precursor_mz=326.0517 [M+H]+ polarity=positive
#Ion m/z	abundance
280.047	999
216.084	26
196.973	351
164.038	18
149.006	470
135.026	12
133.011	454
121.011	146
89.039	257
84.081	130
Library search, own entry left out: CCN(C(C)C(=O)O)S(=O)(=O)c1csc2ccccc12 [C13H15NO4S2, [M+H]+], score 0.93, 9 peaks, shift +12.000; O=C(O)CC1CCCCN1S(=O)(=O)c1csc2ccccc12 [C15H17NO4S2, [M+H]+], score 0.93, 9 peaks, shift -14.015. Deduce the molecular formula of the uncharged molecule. C14H15NO4S2. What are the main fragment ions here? 280.047 C13H14NO2S2+, 196.973 C8H5O2S2+, 133.011 C8H5S+, 84.081 C5H10N+. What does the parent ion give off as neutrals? CH2O2 (formic acid (or H2O + CO)) to 280.047. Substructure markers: 84.081 = tetrahydropyridinium (piperidine type). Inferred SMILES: O=C(O)C1CCCCN1S(=O)(=O)c1csc2ccccc12. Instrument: Bruker timsTOF Pro 2. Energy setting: 20/40/60 eV combined. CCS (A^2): 175.4.
